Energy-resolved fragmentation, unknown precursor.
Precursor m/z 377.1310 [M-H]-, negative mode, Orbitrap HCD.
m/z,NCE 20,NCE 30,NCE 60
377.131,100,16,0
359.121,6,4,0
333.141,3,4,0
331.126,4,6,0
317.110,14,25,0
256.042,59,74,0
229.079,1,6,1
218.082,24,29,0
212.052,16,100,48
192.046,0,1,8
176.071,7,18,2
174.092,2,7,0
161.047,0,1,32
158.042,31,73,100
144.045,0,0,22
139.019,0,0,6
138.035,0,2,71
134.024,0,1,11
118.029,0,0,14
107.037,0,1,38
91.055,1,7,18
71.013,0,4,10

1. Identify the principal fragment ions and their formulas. 218.082 C12H12NO3-, 176.071 C10H10NO2-, 161.047 C9H7NO2-, 144.045 C9H6NO-, 134.024 C7H4NO2-, 118.029 C7H4NO-, 107.037 C6H5NO-, 91.055 C7H7-
2. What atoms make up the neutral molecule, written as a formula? C19H20F2N2O4
3. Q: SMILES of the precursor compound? O=C(CC(NCCc1ccccc1)C(=O)O)Nc1ccc(OC(F)F)cc1
